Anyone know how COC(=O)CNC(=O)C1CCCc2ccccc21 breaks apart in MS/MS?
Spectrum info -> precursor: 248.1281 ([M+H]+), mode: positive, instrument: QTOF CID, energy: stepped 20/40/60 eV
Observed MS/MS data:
131.0859=100, 91.0546=45, 116.0619=9, 90.0551=7, 115.0543=6, 129.0703=6, 128.0628=2
CCS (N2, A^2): 155.1
